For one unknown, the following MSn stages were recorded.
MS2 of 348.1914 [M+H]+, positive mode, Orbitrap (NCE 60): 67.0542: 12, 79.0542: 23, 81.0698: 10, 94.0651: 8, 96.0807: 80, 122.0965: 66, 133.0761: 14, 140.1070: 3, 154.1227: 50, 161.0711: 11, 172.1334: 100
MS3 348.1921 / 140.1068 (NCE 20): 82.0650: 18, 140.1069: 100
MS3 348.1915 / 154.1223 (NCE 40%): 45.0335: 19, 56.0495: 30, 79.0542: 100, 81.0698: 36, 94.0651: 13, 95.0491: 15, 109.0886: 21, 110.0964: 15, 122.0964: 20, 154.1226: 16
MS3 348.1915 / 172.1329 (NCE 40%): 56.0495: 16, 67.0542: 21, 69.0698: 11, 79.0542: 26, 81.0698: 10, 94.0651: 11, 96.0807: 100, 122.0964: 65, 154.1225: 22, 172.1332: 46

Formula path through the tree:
C18H26N3O4+, minus C10H12N2O3 gives C8H14NO+
C18H26N3O4+, minus C9H10N2O3 gives C9H16NO+
C18H26N3O4+, minus C9H8N2O2 gives C9H18NO2+
Which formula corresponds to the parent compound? C18H25N3O4
Structural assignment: COCC1(O)CCN(C(C)C(=O)N2CC(=O)Nc3ccccc32)CC1
